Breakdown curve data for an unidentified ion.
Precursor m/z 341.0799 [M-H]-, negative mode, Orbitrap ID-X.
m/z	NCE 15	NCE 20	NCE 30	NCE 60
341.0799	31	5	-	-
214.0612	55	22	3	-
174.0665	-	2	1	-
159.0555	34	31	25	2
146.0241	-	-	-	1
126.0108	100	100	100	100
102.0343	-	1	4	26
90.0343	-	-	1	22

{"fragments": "214.0612 C11H8N3O2-, 102.0343 C7H4N-, 90.0343 C6H4N-", "formula": "C17H15ClN4O2", "smiles": "c12ccccc1c(=O)n(C)nc2CNC(=O)Nc1ccccc1Cl"}
